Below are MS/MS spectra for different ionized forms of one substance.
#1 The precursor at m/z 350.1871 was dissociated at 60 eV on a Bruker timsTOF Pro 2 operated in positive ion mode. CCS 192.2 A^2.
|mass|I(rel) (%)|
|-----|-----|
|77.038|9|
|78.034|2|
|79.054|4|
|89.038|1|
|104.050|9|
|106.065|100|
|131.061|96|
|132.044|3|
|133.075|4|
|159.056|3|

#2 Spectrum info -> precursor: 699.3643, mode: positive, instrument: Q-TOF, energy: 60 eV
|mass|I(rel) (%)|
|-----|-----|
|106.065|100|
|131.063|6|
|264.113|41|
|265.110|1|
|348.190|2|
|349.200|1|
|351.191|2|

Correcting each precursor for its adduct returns 349.1798 from 350.1871 as [M+H]+, 349.1785 from 699.3643 as [2M+H]+.
formula	C21H23N3O2
fragments	from the [2M+H]+ precursor, 264.113 C16H14N3O+, 106.065 C7H8N+
smiles	O=C(Cc1c[nH]c2ncccc12)Nc1ccc(COC2CCCC2)cc1
